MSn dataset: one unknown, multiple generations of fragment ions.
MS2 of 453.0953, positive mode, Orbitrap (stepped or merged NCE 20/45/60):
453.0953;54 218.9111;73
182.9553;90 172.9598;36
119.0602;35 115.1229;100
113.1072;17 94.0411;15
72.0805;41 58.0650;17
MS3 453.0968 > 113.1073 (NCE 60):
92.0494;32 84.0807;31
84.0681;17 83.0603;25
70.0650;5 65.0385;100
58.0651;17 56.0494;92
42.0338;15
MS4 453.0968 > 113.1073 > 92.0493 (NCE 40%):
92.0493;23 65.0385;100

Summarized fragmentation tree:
C19H26BrN4O2S+ -(C13H13BrN2O2S)-> C6H13N2+ -(H7N)-> C6H6N+
adduct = [M+H]+
formula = C19H25BrN4O2S
smiles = C(C)N1CCN(C(CNS(=O)(=O)c2ccc(Br)cc2)c2cccnc2)CC1
